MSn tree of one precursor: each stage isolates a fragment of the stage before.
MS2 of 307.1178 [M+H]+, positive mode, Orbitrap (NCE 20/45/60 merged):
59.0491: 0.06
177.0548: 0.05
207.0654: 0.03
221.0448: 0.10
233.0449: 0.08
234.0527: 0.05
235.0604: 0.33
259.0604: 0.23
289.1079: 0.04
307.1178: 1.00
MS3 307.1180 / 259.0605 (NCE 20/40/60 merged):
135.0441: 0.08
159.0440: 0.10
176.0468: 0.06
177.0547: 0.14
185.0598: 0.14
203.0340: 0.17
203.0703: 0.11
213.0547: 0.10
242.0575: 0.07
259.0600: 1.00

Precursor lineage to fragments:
C16H19O6+, minus C2H8O gives C14H11O5+
Neutral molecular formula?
C16H18O6
Predicted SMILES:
COc1c2c(cc3oc(CO)cc(=O)c13)OC(C(C)(C)O)C2
Compound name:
Cimifugin
